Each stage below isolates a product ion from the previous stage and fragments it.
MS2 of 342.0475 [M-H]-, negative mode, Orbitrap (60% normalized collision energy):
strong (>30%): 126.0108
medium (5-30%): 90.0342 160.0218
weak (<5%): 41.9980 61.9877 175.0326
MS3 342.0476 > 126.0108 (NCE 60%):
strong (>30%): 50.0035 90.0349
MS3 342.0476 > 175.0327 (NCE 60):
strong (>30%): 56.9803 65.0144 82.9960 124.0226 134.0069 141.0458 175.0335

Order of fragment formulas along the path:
C17H13ClN3OS- -(C11H8N2OS)-> C6H5ClN-
- Chemical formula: C17H14ClN3OS
- Tentative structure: n1ccc(CNC(=O)Nc2ccccc2Cl)cc1-c1cccs1
